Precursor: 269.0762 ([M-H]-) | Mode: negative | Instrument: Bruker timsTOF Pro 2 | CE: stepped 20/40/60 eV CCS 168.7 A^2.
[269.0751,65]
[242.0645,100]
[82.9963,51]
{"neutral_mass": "270.0827", "formula": "C15H14N2OS", "neutral_losses": "CHN (hydrogen cyanide) to 242.0645", "groups": "amide; nitrile; benzene ring; thiophene", "smiles": "CC(C)(C#N)c1ccc(NC(=O)c2cccs2)cc1"}
